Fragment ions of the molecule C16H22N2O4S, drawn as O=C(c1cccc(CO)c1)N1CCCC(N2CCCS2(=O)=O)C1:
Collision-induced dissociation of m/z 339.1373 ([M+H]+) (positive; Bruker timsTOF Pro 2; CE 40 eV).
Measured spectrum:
70.0660 2
89.0387 22
91.0539 4
107.0490 10
119.0492 12
119.0594 6
135.0449 100
137.0727 2
Collision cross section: 175.2
